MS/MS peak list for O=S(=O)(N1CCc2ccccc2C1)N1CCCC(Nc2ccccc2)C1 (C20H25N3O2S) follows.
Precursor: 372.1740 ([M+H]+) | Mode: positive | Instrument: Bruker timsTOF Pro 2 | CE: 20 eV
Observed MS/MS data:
70.066; 3 [C4H8N+]
82.066; 3 [C5H8N+]
106.066; 3 [C7H8N+]
134.097; 45 [C9H12N+]
146.097; 8 [C10H12N+]
148.044; 2 [C5H10NO2S+]
158.097; 2 [C11H12N+]
175.124; 26 [C11H15N2+]
225.070; 5
239.086; 50
279.117; 100 [C14H19N2O2S+]
372.175; 29 [C20H26N3O2S+]
